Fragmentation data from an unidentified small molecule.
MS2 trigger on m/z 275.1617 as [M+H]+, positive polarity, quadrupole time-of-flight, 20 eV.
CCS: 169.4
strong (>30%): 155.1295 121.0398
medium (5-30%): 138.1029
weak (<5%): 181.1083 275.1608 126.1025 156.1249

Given [M+H]+, one obtains M = 275.1617 - 1.0073 = 274.1544 Da.
There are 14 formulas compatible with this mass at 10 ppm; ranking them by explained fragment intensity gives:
C13H18N6O +0.8 ppm, 100%
C10H19FN6O2 -3.4 ppm, 71%
C11H23N4O2P -5.2 ppm, 71%
C12H22N2O5 +5.7 ppm, 71%
C12H23ClN4O -5.9 ppm, 68%
C13H18N6O is favoured by the fragmentation data (+0.8 ppm; RDBE 8).
Working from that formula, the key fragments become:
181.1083 C8H13N4O+, loss of C5H6N2
155.1295 C7H15N4+, loss of C6H4N2O
138.1029 C7H12N3+, loss of C6H7N3O
121.0398 C6H5N2O+, loss of C7H14N4
Fragment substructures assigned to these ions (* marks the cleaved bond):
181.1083 *C(=O)NCc1nnc(C(C)C)n1C
155.1295 *NCc1nnc(C(C)C)n1C
138.1029 *Cc1nnc(C(C)C)n1C
121.0398 *C(=O)Nc1cccnc1
Structure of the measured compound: 3-{[4-methyl-5-(propan-2-yl)-4H-1,2,4-triazol-3-yl]methyl}-1-(pyridin-3-yl)urea, C13H18N6O, CC(C)c1nnc(CNC(=O)Nc2cccnc2)n1C.
